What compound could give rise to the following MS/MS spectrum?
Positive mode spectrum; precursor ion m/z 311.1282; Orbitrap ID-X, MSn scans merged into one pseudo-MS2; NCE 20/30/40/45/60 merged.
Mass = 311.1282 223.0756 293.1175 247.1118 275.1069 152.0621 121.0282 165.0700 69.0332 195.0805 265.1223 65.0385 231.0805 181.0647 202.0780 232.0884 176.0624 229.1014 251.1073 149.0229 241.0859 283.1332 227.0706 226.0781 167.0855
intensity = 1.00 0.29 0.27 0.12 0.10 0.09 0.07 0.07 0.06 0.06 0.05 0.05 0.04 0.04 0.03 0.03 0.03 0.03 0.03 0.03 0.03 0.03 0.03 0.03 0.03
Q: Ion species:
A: [M+H-H2O]+
Q: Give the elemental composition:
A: C19H20O5
Q: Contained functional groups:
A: ketone, phenol, alcohol, benzene ring
Q: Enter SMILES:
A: CC1CC(=O)C2=C(CCC3(O)C2C(=O)c2cccc(O)c2C3O)C1
Q: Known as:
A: Panglimycin C
